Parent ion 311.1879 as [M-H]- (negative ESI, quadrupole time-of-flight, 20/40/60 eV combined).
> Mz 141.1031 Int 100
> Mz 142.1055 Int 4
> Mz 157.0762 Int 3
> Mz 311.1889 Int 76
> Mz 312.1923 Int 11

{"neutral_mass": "312.1950", "formula": "C18H24N4O", "smiles": "Cc1ccc(-c2n[nH]cc2CN2CC(C(N)=O)CCC2C)cc1"}
